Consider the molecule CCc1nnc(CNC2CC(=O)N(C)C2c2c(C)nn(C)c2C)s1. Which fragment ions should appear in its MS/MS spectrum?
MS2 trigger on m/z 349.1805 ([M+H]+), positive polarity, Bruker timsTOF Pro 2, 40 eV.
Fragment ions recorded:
96.0445;7  111.0554;21  112.0629;20  113.0714;3  115.0329;25  123.0915;35  125.0707;100  176.1174;7  176.1200;4  208.0454;3  208.0505;3  208.0571;4  209.0590;5  239.0937;3  239.0976;4
Collision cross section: 269.5
